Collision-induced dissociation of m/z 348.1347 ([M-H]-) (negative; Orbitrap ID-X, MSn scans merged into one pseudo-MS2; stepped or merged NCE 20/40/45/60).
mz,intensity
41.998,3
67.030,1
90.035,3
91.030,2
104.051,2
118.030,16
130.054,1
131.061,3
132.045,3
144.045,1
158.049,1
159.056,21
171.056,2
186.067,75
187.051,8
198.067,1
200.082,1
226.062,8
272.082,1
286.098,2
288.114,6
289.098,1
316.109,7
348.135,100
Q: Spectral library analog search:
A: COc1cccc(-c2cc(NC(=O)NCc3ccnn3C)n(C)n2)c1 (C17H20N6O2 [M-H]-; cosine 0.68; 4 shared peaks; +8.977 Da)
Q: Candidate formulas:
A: C10H17F2N9O3 (-0.8 ppm), C20H19N3O3 (-1.9 ppm), C13H19N9OS (-3.9 ppm), C13H25ClN5O2P (-4.2 ppm); 32 CHNOPSFCl formulas within 5 ppm
Q: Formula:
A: C20H19N3O3
Q: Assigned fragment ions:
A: 316.109 C19H14N3O2-; 226.062 C12H8N3O2-; 186.067 C10H8N3O-
Q: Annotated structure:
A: COc1ccccc1CCC(=O)Nc1cnc(-c2cccc(O)c2)nc1
